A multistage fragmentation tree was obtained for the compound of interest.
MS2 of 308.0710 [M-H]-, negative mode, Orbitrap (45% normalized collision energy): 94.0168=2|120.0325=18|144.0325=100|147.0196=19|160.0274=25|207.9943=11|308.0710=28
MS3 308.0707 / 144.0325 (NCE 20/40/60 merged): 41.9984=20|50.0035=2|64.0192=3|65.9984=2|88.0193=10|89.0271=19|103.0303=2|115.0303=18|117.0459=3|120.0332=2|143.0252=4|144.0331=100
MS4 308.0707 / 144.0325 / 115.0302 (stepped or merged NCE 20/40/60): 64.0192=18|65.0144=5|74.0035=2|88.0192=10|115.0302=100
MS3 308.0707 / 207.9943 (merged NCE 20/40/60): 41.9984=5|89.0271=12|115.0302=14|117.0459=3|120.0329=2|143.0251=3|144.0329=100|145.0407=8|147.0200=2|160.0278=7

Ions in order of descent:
C13H14N3O4S-, minus C5H10NO gives C8H4N2O3S-
FORMULA: C13H15N3O4S
SMILES: c12ccc(S(=O)(=O)N3CCCC(O)C3)cc1ncc(=O)[nH]2
